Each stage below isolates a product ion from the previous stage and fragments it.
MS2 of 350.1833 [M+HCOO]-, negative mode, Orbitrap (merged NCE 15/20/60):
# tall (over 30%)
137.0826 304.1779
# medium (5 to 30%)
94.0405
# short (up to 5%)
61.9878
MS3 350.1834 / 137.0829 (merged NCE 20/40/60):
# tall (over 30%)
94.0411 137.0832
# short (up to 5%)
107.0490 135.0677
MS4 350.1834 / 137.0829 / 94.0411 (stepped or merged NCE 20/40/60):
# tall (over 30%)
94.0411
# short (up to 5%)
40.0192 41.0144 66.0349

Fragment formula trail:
C16H24N5O4-, minus C10H15NO4 gives C6H9N4-, minus C2H5N gives C4H4N3-
Q: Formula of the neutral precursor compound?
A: C15H23N5O2
Q: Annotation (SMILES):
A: CC(=O)NC1(C(=O)N2CCC(c3ncn[nH]3)C2)CCCCC1
